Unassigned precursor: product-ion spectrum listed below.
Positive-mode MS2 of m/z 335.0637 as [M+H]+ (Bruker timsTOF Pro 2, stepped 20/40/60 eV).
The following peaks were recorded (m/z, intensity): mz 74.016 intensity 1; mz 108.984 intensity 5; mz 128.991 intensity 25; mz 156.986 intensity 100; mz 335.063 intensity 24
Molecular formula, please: C13H16ClFN2O3S. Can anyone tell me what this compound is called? (2S)-4-(3-chloro-2-fluorobenzoyl)-1-methanesulfonyl-2-methylpiperazine. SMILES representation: CC1CN(C(=O)c2cccc(Cl)c2F)CCN1S(C)(=O)=O.
